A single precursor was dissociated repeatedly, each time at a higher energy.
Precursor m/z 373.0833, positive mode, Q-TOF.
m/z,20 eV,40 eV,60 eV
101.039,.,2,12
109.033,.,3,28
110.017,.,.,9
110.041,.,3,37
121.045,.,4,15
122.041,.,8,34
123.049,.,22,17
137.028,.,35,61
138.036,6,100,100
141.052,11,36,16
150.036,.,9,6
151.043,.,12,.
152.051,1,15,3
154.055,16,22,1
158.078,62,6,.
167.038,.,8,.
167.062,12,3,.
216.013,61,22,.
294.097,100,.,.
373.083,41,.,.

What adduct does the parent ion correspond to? [M+H]+. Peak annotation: 294.097 C15H13F3N2O+; 216.013 C8H7FNO3S+; 152.051 C8H7FNO+. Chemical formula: C16H15F3N2O3S. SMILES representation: C(Cc1cc(F)ccc1F)NC(=O)c1cc(F)ccc1NS(C)(=O)=O.
